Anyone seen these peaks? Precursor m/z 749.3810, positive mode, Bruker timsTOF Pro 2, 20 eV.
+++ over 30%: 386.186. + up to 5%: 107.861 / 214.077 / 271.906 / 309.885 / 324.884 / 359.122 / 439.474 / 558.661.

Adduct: [2M+Na]+
Formula: C22H25N3O2
Precursor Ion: C44H50N6NaO4+
